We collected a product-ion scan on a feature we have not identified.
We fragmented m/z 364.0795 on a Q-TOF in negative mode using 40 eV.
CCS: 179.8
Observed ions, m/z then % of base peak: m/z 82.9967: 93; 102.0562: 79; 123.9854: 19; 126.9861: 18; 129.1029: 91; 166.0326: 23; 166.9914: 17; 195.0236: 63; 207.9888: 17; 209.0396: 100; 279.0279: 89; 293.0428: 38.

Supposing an [M-H]- ion, M works out to 364.0795 + 1.0073 = 365.0868 Da.
120 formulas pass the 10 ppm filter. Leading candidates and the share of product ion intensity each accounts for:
C16H19N3O3S2 0.0 ppm, 100%
C10H20N7O2PS2 +2.8 ppm, 100%
C13H17F2N3O5S +3.0 ppm, 100%
Tied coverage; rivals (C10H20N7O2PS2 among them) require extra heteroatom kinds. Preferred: C16H19N3O3S2, 0.0 ppm, RDBE 9.
Which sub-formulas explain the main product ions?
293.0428 C13H13N2O2S2-, loss of C3H5NO
279.0279 C12H11N2O2S2-, loss of C4H7NO
209.0396 C9H9N2O2S-, loss of C7H9NOS
207.9888 C9H6NOS2-, loss of C7H12N2O2
195.0236 C8H7N2O2S-, loss of C8H11NOS
166.0326 C8H8NOS-, loss of C8H10N2O2S
129.1029 C6H13N2O-, loss of C10H5NO2S2
123.9854 C5H2NOS-, loss of C11H16N2O2S
82.9967 C4H3S-, loss of C12H15N3O3S
It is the C16H19N3O3S2 compound drawn as CCNC(=O)CN(CC)C(=O)c1ccsc1NC(=O)c1cccs1.
